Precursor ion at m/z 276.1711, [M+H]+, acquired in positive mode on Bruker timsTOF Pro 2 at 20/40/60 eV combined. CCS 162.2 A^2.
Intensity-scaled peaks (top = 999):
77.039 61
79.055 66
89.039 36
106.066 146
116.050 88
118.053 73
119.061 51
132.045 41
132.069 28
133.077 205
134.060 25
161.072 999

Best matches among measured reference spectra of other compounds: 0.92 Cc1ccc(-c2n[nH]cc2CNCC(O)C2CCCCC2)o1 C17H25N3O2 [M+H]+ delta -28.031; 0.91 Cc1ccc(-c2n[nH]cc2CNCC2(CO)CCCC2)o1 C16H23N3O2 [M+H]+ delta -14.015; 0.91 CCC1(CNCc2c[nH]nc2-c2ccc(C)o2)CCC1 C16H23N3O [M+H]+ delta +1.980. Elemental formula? C15H21N3O2. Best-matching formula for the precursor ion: C15H22N3O2+. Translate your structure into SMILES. Cc1ccc(-c2n[nH]cc2CNCC2CCCOC2)o1.
